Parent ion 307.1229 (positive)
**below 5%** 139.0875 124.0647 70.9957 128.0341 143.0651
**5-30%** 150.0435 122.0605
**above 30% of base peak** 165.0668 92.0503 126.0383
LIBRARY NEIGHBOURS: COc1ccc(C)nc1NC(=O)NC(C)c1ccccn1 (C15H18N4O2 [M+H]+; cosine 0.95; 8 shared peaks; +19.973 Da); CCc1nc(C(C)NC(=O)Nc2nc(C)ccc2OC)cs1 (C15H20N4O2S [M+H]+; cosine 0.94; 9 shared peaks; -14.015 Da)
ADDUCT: [M+H]+
NEUTRAL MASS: 306.1150
CANDIDATE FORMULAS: C14H18N4O2S (+1.9 ppm), C9H13F3N8O (-2.7 ppm), C12H23N2O3PS (-3.5 ppm), C11H16F2N4O4 (+5.4 ppm); 44 CHNOPSFCl formulas within 10 ppm
FORMULA: C14H18N4O2S
FRAGMENTS: 165.0668 C8H9N2O2+, 150.0435 C7H6N2O2+, 126.0383 C6H8NS+, 122.0605 C7H8NO+, 92.0503 C6H6N+
SMILES: CCc1nc(CNC(=O)Nc2nc(C)ccc2OC)cs1
INSTRUMENT: Bruker timsTOF Pro 2
COLLISION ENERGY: 40 eV
CCS: 168.7
